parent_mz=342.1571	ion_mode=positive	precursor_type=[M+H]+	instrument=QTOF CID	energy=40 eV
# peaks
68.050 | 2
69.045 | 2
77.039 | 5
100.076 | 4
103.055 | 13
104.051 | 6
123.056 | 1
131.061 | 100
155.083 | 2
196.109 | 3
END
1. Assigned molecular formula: C17H19N5O3
2. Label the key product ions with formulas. 196.109 C9H14N3O2+; 131.061 C8H7N2+; 100.076 C5H10NO+; 77.039 C6H5+
3. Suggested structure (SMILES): COC1CC(c2nc(C)no2)N(C(=O)Cn2ncc3ccccc32)C1
4. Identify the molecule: 2-(1H-indazol-1-yl)-1-[(2R,4R)-4-methoxy-2-(3-methyl-1,2,4-oxadiazol-5-yl)pyrrolidin-1-yl]ethan-1-one
